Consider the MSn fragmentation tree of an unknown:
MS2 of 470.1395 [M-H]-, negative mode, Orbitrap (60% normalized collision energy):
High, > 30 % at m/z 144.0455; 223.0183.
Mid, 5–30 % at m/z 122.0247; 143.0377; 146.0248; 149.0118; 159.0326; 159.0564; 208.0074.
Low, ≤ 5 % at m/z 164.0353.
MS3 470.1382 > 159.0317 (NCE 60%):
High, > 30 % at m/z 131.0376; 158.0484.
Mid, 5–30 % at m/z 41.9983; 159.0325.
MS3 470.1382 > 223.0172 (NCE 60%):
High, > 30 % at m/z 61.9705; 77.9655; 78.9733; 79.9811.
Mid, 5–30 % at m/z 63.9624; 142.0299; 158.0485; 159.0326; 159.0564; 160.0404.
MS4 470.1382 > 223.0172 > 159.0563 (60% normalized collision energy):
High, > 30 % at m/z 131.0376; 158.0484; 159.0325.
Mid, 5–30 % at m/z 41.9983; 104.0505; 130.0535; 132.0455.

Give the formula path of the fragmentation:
C23H24N3O6S- -(C14H17NO3)-> C9H7N2O3S-
FORMULA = C23H25N3O6S
SMILES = c1cc(S(=O)(=O)N2CCC(C(=O)Nc3ccc(OC)cc3OC)CC2)cc2ccc(=O)[nH]c12
